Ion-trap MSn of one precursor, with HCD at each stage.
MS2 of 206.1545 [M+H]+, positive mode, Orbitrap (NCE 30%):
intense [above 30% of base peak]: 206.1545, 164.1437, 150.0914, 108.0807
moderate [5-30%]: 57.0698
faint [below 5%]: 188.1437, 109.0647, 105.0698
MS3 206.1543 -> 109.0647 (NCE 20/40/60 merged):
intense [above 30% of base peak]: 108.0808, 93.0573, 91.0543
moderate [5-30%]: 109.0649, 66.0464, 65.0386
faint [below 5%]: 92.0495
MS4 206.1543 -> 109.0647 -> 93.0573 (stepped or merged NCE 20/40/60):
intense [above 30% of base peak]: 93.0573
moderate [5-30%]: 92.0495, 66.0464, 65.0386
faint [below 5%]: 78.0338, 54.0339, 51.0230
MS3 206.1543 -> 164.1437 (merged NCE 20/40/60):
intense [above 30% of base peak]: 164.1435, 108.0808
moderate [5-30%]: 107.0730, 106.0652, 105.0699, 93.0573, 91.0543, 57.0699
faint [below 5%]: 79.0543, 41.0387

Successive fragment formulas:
C13H20NO+ -(C2H2O)-> C11H18N+
1. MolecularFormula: C13H19NO
2. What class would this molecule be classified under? Anilides
3. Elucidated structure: CCCCc1ccc(NC(C)=O)c(C)c1
